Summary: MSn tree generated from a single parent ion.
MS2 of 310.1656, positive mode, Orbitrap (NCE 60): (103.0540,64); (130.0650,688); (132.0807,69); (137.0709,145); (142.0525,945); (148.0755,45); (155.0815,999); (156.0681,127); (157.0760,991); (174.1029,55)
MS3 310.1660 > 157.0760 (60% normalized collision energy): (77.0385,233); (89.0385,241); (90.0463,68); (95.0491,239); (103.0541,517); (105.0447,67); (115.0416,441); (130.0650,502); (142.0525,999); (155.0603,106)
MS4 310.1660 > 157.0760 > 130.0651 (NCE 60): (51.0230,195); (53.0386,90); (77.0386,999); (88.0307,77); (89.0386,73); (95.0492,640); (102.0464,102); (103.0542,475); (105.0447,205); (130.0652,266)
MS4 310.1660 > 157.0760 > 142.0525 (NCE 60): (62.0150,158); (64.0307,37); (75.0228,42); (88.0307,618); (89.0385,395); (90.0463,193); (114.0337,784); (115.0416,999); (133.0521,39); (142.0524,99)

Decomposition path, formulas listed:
C17H20N5O+ -(C7H11N3O)-> C10H9N2+ -(CHN)-> C9H8N+
C17H20N5O+ -(C7H11N3O)-> C10H9N2+ -(CH3)-> C9H6N2+
ADDUCT	[M+H]+
FORMULA	C17H19N5O
SMILES	Cc1[nH]c2ccccc2c1C=NNC(=O)c1cc(C(C)C)[nH]n1
NAME	3-isopropyl-N'-[(2-methyl-1H-indol-3-yl)methylene]-1H-pyrazole-5-carbohydrazide
